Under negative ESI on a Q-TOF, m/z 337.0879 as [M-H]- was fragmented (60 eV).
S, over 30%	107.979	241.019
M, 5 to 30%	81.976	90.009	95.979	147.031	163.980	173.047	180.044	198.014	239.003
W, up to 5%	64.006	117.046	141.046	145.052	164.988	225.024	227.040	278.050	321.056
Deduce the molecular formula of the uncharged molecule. C16H14N6OS. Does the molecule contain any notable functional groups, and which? amide; nitrile; thioether; benzene ring; pyrazole. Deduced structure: CSc1nn(-c2ccccc2)c(NC(=O)c2ccnn2C)c1C#N. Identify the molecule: N-[4-cyano-3-(methylsulfanyl)-1-phenyl-1H-pyrazol-5-yl]-1-methyl-1H-pyrazole-5-carboxamide.
